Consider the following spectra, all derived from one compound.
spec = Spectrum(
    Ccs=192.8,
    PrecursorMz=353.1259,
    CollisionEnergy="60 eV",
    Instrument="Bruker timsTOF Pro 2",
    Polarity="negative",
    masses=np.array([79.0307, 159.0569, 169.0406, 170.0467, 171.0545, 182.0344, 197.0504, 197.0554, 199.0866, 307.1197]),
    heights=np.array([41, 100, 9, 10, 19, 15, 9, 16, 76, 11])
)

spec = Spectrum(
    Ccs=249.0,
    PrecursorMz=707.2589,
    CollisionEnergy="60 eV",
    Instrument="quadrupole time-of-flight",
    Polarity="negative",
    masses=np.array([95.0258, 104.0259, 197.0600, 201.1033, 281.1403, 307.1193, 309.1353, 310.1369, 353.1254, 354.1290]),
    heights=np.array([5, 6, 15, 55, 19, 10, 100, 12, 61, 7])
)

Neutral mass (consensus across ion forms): 354.1332 from 353.1259 as [M-H]-, 354.1331 from 707.2589 as [2M-H]-
{"formula": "C18H18N4O4", "fragments": "from the [2M-H]- precursor, 353.1254 C18H17N4O4-, 309.1353 C17H17N4O2-, 281.1403 C16H17N4O-, 201.1033 C12H13N2O-, 197.0600 C13H9O2-", "smiles": "O=C(Nc1cccc(C(=O)N2CCCCC2C(=O)O)c1)c1cnccn1"}
